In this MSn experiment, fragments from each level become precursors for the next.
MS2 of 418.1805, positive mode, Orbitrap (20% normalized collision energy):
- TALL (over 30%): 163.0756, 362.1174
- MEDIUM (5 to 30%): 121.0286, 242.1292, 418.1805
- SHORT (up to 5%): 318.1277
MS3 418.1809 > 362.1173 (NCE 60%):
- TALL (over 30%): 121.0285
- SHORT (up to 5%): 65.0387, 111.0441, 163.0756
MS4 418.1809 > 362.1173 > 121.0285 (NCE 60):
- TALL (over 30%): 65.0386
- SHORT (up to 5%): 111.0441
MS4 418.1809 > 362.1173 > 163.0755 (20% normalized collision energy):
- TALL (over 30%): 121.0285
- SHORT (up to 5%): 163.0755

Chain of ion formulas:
C21H28N3O4S+ -(C4H8)-> C17H20N3O4S+ -(C10H15N3O2S)-> C7H5O2+
C21H28N3O4S+ -(C4H8)-> C17H20N3O4S+ -(C7H9N3O2S)-> C10H11O2+
adduct	[M+H]+
formula	C21H27N3O4S
smiles	CC(C)Oc1ccc(C(=O)Nc2nc3c(s2)CN(C(=O)OC(C)(C)C)CC3)cc1
name	autogramin-2
